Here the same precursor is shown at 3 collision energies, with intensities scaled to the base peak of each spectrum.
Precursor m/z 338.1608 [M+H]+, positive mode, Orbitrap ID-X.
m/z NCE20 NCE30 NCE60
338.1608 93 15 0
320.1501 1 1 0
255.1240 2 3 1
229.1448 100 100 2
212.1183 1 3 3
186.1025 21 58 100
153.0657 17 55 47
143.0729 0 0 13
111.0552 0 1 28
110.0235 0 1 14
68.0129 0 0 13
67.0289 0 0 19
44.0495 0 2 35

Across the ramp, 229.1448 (C13H17N4+) is the base peak at the low end and 186.1025 (C11H12N3+) at the high end.
Q: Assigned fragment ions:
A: 229.1448 C13H17N4+, 186.1025 C11H12N3+, 153.0657 C7H9N2O2+, 111.0552 C5H7N2O+, 110.0235 C5H4NO2+, 68.0129 C3H2NO+, 67.0289 C3H3N2+, 44.0495 C2H6N+
Q: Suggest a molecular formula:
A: C18H19N5O2
Q: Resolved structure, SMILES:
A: Cc1oncc1C(=O)NCCn1nc(-c2ccccn2)cc1C1CC1
